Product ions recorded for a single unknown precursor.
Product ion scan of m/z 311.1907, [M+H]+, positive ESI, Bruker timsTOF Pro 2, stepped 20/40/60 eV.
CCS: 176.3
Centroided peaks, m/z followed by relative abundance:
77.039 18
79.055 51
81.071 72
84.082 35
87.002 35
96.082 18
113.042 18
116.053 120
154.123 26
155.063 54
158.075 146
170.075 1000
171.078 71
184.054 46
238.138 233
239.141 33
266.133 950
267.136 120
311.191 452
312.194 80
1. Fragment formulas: 266.133 C13H20N3OS+, 238.138 C12H20N3S+, 170.075 C7H12N3S+
2. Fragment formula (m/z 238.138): C12H20N3S+
3. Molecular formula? C15H26N4OS
4. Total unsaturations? 5
5. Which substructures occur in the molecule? amide; aniline nitrogen
6. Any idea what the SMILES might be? CN(C)C(=O)C1(CNc2nc(C(C)(C)C)ns2)CCCC1
